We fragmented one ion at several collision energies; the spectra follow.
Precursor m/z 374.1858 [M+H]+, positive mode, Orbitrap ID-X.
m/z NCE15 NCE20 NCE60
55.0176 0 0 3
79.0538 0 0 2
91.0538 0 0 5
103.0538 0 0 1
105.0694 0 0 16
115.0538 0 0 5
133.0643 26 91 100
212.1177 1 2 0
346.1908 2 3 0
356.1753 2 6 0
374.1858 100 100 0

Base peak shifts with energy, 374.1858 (C23H24N3O2+) first, then 133.0643 (C9H9O+) at the top of the ramp.
MolecularFormula: C23H23N3O2. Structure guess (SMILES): O=C(C1OCCc2ccccc21)N1CCC(c2ccc3cccnc3n2)CC1.
